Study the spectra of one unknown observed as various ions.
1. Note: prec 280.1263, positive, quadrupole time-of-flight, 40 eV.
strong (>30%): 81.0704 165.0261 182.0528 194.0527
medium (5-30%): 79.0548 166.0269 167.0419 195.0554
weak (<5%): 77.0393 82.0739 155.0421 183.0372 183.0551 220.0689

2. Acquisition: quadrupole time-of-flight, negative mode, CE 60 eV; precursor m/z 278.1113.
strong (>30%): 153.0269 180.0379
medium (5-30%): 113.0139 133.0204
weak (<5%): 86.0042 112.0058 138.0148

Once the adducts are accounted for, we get 279.1190 from 280.1263 as [M+H]+; 279.1186 from 278.1113 as [M-H]-.
Molecular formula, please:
C14H15F2N3O
Determine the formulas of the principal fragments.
from the [M+H]+ precursor, 194.0527 C9H6F2N3+; 182.0528 C8H6F2N3+; 167.0419 C8H5F2N2+; 165.0261 C8H3F2N2+; 81.0704 C6H9+
Report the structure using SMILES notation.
Fc1cc2ncc(NCC3CCCC3O)nc2cc1F
